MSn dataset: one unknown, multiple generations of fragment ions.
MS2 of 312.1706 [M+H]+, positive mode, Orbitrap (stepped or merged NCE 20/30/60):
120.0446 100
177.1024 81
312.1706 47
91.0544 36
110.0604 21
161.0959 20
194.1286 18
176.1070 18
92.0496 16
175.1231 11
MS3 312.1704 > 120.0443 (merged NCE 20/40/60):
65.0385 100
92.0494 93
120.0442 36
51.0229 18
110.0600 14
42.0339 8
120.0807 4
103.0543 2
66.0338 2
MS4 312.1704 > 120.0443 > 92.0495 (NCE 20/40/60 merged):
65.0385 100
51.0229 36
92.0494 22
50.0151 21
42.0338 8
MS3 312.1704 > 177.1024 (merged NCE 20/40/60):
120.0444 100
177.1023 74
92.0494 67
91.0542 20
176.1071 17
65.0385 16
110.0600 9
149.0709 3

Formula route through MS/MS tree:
C18H22N3O2+ -(C11H16N2O)-> C7H6NO+ -(CO)-> C6H6N+
C18H22N3O2+ -(C8H9NO)-> C10H13N2O+
1. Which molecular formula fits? C18H21N3O2
2. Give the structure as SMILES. Cc1ccc(C(=O)NCCCNC(=O)Cc2ccccc2)cn1
